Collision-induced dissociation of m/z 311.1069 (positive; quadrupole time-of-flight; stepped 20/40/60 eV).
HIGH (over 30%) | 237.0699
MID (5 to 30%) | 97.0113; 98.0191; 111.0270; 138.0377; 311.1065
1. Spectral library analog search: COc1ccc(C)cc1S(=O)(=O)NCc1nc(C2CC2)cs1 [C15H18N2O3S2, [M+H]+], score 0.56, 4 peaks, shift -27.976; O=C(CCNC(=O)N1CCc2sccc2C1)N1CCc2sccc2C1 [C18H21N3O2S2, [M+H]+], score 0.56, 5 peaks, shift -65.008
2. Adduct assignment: [M+H]+
3. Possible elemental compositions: C14H24ClFS2 (+1.4 ppm), C14H18N2O4S (+2.9 ppm), C16H16F2O4 (-6.6 ppm); 55 CHNOPSFCl formulas within 10 ppm
4. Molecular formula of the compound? C14H18N2O4S
5. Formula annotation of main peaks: 237.0699 C11H13N2O2S+, 138.0377 C7H8NS+, 111.0270 C6H7S+
6. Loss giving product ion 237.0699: C3H6O2
7. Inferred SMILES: s1cc(C(C)(C)C(=O)OCC)nc1CN1C(=O)CCC1=O
